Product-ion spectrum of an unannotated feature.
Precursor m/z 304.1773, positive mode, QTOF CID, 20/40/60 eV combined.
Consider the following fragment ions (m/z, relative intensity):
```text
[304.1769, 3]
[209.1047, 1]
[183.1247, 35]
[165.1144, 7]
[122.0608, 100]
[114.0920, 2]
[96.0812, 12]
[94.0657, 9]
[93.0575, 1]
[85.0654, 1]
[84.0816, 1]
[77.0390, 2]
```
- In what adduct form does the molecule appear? [M+H]+
- Formula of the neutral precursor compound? C15H21N5O2
- Proposed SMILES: Cc1cc(C)c(C(=O)N2CCCC(O)(Cn3ccnn3)C2)[nH]1
